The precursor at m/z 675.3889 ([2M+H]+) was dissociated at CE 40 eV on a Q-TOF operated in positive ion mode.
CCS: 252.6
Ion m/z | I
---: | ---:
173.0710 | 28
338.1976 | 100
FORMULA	C19H23N5O
FRAGMENTS	338.1976 C19H24N5O+; 173.0710 C10H9N2O+
SMILES	Cc1cc(C2CCCN(C(=O)c3ccc4c(c3)nc(C)n4C)C2)n[nH]1
NAME	1,2-dimethyl-5-[3-(5-methyl-1H-pyrazol-3-yl)piperidine-1-carbonyl]-1H-1,3-benzodiazole
